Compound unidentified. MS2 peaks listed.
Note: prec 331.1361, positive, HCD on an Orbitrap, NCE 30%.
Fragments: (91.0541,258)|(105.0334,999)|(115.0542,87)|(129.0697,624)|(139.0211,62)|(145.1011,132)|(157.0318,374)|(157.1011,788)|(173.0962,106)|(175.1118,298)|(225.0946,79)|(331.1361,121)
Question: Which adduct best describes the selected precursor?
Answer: [M+H]+
Question: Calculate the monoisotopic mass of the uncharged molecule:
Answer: 330.1290
Question: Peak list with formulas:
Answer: 175.1118 C12H15O+, 157.1011 C12H13+, 157.0318 C7H9O2S+, 129.0697 C10H9+, 105.0334 C7H5O+
Question: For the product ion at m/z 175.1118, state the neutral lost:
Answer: C7H8O2S
Question: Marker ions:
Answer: 105.0334 = benzoyl
Question: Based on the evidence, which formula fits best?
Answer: C19H22O3S
Question: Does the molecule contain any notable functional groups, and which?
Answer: sulfone; ketone; benzene ring
Question: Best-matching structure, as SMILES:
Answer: c1cccc(C(=O)CCCCCS(=O)(=O)c2ccc(C)cc2)c1
